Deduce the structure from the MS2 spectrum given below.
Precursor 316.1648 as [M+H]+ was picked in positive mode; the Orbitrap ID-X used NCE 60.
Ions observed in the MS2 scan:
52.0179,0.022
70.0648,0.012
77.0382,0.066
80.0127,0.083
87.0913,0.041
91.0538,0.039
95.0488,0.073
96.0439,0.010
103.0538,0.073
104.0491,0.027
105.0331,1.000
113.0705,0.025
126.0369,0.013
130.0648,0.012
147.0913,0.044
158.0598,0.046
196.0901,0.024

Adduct [M+H]+ -> M = 316.1648 - 1.0073 = 315.1575 Da
There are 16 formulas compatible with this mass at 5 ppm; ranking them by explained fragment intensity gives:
C17H21N3O3 -2.4 ppm, 98%
C10H21N9OS -4.6 ppm, 97%
C11H22N7O2P +0.8 ppm, 95%
Most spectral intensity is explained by C17H21N3O3; it sits at -2.4 ppm with RDBE 9.
Breaking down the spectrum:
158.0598 C10H8NO+, loss of C7H14N2O2
147.0913 C9H11N2+, loss of C8H11NO3
87.0913 C4H11N2+, loss of C13H11NO3
80.0127 C4H2NO+, loss of C13H20N2O2
77.0382 C6H5+, loss of C11H17N3O3; phenyl
Product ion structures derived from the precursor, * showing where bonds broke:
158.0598 *Cc1cnoc1-c1ccccc1
87.0913 *N1CCN(*)CC1
80.0127 *Cc1cnoc1*
77.0382 *c1ccccc1
The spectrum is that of ETHYL 4-[(5-PHENYL-1,2-OXAZOL-4-YL)METHYL]PIPERAZINE-1-CARBOXYLATE, C17H21N3O3, SMILES CCOC(=O)N1CCN(Cc2cnoc2-c2ccccc2)CC1.
